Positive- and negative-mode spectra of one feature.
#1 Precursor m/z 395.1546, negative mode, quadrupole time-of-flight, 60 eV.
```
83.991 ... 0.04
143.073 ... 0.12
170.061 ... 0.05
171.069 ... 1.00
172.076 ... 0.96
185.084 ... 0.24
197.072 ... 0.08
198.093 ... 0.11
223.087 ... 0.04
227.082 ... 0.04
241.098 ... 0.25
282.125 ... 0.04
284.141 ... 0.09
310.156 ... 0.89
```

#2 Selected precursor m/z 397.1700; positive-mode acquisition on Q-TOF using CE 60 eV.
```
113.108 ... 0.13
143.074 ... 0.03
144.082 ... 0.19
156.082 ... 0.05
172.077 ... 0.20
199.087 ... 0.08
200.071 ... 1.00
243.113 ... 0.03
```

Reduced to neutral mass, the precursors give 396.1619 from 395.1546 as [M-H]-, 396.1627 from 397.1700 as [M+H]+.
Elemental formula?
C21H24N4O2S
Fragmentation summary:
from the [M-H]- precursor, 310.156 C18H20N3O2-; 284.141 C16H18N3O2-; 241.098 C14H13N2O2-; 172.076 C11H10NO-; 143.073 C10H9N-
Any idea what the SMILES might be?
Cc1cc(C)c2ncc(C(=O)N3CCN(C(C)c4nccs4)CC3)c(O)c2c1
